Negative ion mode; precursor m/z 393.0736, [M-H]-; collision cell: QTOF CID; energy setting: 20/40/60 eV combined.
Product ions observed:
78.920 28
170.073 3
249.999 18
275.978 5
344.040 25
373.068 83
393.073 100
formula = C17H20BrFN4O
precursor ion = C17H19BrFN4O-
neutral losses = FH (hydrogen fluoride) to 373.068
diagnostic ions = 78.920 = bromide
name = N-[1-(3-bromophenyl)-3-methyl-1H-pyrazol-5-yl]-2-(3-fluoropiperidin-4-yl)acetamide
smiles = Cc1cc(NC(=O)CC2CCNCC2F)n(-c2cccc(Br)c2)n1
